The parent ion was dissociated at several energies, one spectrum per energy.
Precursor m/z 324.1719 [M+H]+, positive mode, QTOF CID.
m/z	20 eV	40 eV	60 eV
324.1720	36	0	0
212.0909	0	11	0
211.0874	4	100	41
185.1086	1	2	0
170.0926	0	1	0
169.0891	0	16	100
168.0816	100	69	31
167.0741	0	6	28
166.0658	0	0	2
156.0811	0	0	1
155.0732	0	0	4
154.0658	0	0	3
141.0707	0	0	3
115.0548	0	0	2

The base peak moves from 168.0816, C12H10N+, at the lowest energy to 169.0891, C12H11N+, at the highest.
Fragment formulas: 211.0874 C13H11N2O+, 169.0891 C12H11N+, 168.0816 C12H10N+, 167.0741 C12H9N+
Write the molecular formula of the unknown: C19H21N3O2
Proposed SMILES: CN1CCCC(C(=O)NCc2ccc(-c3cccnc3)cc2)C1=O
Exam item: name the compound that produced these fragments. 1-methyl-2-oxo-N-{[4-(pyridin-3-yl)phenyl]methyl}piperidine-3-carboxamide
